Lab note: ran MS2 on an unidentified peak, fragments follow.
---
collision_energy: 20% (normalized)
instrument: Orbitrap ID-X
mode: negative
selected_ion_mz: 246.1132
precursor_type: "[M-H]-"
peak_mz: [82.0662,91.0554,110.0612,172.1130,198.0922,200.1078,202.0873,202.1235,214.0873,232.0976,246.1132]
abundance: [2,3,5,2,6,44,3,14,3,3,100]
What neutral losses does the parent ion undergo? CO2 (carbon dioxide) to 202.1235; CH2O2 (formic acid (or H2O + CO)) to 200.1078. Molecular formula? C14H17NO3. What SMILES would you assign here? Cc1cccc(C(=O)N2CCCCC2C(=O)O)c1. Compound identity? 1-(3-METHYLBENZOYL)PIPERIDINE-2-CARBOXYLIC ACID.
